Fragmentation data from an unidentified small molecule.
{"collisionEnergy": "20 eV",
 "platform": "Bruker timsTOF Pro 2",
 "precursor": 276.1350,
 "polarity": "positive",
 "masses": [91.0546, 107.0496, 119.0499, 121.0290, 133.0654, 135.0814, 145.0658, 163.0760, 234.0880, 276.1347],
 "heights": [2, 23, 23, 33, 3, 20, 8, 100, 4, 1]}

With [M+H]+ as the ion type, we get M = 276.1350 - 1.0073 = 275.1277.
Tolerance 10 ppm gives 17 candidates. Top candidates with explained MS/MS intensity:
C11H18FN3O4 -1.5 ppm, 100%
C14H17N3O3 +2.7 ppm, 100%
C9H18ClN7O +5.8 ppm, 88%
C8H18N7O2P +6.4 ppm, 100%
Result: C14H17N3O3 (+2.7 ppm, RDBE 8). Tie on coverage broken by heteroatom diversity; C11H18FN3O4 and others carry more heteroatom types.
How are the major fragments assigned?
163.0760 C10H11O2+, loss of C4H7N3O
135.0814 C9H11O+, loss of C5H7N3O2
121.0290 C7H5O2+, loss of C7H13N3O
119.0499 C8H7O+, loss of C6H11N3O2
107.0496 C7H7O+, loss of C7H11N3O2
Putative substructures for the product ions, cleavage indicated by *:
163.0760 *C(=O)c1ccccc1OCCC
135.0814 *c1ccccc1OCCC
121.0290 *Oc1ccccc1C(*)=O
119.0499 *CCOc1ccccc1*
The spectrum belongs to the C14H17N3O3 compound CCCOc1ccccc1C(=O)Nc1nonc1CC.
